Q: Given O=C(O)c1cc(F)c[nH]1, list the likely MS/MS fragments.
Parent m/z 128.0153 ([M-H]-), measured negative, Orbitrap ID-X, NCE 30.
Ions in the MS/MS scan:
large, >30%: 84.025. medium, 5-30%: 64.019, 57.014.
